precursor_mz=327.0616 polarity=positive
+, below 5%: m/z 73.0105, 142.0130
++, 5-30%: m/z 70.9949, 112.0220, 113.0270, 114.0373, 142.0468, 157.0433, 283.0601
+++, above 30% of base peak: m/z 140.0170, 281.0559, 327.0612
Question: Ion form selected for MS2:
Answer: [M+H]+
Question: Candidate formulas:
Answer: C22H8F2O (0.0 ppm), C14H12F2N2O3S (+2.0 ppm), C9H7F5N6O2 (-2.3 ppm), C16H11ClN4O2 (-8.4 ppm); 102 CHNOPSFCl formulas within 10 ppm
Question: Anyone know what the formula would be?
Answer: C14H12F2N2O3S
Question: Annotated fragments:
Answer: 281.0559 C13H11F2N2OS+; 157.0433 C6H9N2OS+; 142.0468 C7H6F2N+; 140.0170 C6H6NOS+; 114.0373 C5H8NS+
Question: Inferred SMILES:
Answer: n1c(C)sc(C(=O)NC(C(=O)O)c2ccc(F)c(F)c2)c1C
Question: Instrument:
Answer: Bruker timsTOF Pro 2
Question: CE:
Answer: stepped 20/40/60 eV
Question: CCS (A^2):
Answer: 177.8
